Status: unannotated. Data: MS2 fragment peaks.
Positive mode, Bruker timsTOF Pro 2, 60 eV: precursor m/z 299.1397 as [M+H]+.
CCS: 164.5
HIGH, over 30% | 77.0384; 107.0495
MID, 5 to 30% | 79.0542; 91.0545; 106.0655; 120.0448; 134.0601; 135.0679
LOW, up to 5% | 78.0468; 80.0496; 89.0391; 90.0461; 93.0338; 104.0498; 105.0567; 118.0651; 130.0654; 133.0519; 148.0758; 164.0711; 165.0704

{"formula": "C17H18N2O3", "groups": "amide, aniline nitrogen, benzene ring", "smiles": "NC(=O)COc1cccc(CN2CCOc3ccccc32)c1"}
